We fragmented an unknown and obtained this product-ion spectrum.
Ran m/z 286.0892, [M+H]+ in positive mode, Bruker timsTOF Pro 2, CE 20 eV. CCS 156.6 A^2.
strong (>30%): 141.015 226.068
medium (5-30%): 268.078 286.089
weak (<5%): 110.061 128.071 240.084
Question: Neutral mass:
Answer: 285.0813
Question: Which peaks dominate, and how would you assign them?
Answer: 268.078 C13H12F2NO3+, 226.068 C11H10F2NO2+, 141.015 C7H3F2O+
Question: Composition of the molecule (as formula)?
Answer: C13H13F2NO4
Question: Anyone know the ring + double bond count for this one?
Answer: 7
Question: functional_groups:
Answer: carboxylic acid, amide, benzene ring, morpholine, aryl fluoride
Question: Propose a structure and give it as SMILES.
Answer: O=C(O)CC1CN(C(=O)c2cc(F)ccc2F)CCO1
